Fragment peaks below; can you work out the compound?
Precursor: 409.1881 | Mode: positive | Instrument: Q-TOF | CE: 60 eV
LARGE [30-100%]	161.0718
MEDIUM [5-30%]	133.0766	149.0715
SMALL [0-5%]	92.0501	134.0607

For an [M+H]+ ion, the uncharged species has mass 409.1881 - 1.0073 = 408.1808 Da.
Of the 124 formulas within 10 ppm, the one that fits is C22H24N4O4 (+2.6 ppm, RDBE 13).
Given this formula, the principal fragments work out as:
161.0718 C9H9N2O+, loss of C13H16N2O3
149.0715 C8H9N2O+, loss of C14H16N2O3
133.0766 C8H9N2+, loss of C14H16N2O4
92.0501 C6H6N+, loss of C16H19N3O4
So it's c1cccc2c1n(C)c(=O)n2CCC(=O)N1CC(C(=O)N(C)C)Oc2ccccc21, which fits C22H24N4O4.
